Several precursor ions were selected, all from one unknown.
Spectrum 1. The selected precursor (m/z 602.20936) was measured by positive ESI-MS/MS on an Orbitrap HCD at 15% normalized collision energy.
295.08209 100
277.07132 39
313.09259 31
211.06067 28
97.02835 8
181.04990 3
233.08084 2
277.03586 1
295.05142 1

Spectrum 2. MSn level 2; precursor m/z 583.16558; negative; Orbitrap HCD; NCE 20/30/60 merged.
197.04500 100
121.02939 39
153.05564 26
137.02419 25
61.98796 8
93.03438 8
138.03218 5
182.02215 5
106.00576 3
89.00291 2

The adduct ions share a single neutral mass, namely 584.1755 from 602.20936 as [M+NH4]+, 584.1729 from 583.16558 as [M-H]-.
{"formula": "C26H32O15", "fragments": "from the [M-H]- precursor, 197.04500 C9H9O5-; 153.05564 C8H9O3-; 137.02419 C7H5O3-; 121.02939 C7H5O2-; 93.03438 C6H5O-", "class": "Hydrolyzable tannins", "smiles": "COc1cc(C(=O)OCC2(O)COC(OC3C(Oc4ccc(O)cc4)OC(CO)C(O)C3O)C2O)cc(OC)c1O", "name": "Seguinoside F"}
